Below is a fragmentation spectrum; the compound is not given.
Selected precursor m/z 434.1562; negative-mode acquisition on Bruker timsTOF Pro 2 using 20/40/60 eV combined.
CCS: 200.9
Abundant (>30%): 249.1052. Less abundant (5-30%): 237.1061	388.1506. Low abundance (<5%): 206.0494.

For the [M+HCOO]- case the neutral comes to 434.1562 - 44.9982 = 389.1580 Da.
We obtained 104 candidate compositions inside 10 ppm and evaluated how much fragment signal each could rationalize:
C13H24FN9S2 0.0 ppm, 100%
C18H18F3N7 +1.1 ppm, 100%
C20H24FN3O2S +1.7 ppm, 100%
C19H23N3O6 -1.8 ppm, 100%
Fragment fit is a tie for C20H24FN3O2S and C18H18F3N7. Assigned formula C20H24FN3O2S (+1.7 ppm, RDBE 10).
Which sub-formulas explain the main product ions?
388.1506 C20H23FN3O2S-, loss of formic acid from the adduct (CH2O2)
249.1052 C13H14FN2O2-, loss of C8H11NO2S
237.1061 C12H17N2OS-, loss of C9H8FNO3
Assigned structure CCCC(NC(=O)NCc1ccc(F)cc1)C(=O)N1CCc2sccc2C1; molecular formula C20H24FN3O2S.
